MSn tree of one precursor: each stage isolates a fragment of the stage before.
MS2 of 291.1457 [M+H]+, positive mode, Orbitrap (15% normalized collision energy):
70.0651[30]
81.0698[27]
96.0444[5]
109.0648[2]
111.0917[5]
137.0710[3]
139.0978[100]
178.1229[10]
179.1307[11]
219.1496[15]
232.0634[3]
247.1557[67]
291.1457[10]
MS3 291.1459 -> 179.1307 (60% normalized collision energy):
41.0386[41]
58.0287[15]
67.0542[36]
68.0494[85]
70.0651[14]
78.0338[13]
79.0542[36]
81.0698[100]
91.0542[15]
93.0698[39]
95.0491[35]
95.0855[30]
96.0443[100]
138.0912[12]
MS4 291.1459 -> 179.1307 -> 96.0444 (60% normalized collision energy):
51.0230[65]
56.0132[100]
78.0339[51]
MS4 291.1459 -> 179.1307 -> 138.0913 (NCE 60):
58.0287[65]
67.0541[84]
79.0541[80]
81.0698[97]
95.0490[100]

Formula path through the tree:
C14H19N4O3+ -(C3H2N3O2)-> C11H17NO+ -(C6H11)-> C5H6NO+
C14H19N4O3+ -(C3H2N3O2)-> C11H17NO+ -(C3H5)-> C8H12NO+
{"formula": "C14H18N4O3", "smiles": "O=C(O)c1cn(C2CCN(C(=O)C3CC=CCC3)C2)nn1"}
